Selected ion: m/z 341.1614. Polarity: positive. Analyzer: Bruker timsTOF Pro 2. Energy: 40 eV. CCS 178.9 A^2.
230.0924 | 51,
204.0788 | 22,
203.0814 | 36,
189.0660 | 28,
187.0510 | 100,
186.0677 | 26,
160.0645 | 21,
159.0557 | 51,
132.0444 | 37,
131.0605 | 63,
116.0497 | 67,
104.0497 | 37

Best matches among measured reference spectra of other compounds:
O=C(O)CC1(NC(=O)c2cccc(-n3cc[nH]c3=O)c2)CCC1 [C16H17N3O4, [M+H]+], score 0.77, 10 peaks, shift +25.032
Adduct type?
[M+H]+
Monoisotopic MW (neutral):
340.1535
Molecular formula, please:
C18H20N4O3
Interpreted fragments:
230.0924 C12H12N3O2+; 203.0814 C11H11N2O2+; 187.0510 C10H7N2O2+; 159.0557 C9H7N2O+; 131.0605 C8H7N2+
To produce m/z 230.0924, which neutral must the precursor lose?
C6H9NO
Assigned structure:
Cc1noc(C)c1NC(=O)c1cc(C2CC2)nc2onc(C(C)C)c12
Name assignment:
6-cyclopropyl-N-(3,5-dimethyl-1,2-oxazol-4-yl)-3-(propan-2-yl)-[1,2]oxazolo[5,4-b]pyridine-4-carboxamide
